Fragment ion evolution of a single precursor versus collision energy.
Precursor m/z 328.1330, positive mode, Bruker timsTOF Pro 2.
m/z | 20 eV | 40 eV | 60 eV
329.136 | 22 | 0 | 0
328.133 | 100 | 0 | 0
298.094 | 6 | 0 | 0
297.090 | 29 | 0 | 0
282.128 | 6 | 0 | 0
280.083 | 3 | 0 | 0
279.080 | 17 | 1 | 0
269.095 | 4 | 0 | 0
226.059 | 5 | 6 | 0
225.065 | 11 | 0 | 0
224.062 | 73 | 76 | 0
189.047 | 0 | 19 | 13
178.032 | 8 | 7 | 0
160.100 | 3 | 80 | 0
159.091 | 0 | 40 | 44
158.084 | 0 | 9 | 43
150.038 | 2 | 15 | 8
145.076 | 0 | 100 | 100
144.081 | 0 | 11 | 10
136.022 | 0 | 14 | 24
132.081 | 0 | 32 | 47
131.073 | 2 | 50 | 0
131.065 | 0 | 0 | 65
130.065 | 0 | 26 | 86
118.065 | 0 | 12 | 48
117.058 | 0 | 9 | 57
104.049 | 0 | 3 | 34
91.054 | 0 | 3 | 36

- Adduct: [M+H]+
- Which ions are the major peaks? 297.090 C13H17N2O4S+, 279.080 C13H15N2O3S+, 224.062 C10H12N2O2S+, 189.047 C10H9N2S+, 160.100 C10H12N2+, 159.091 C10H11N2+, 158.084 C10H10N2+, 150.038 C8H8NS+
- What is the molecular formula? C14H21N3O4S
- Structure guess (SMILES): CNS(=O)(=O)c1ccccc1N1CCN(C(C)C(=O)O)CC1
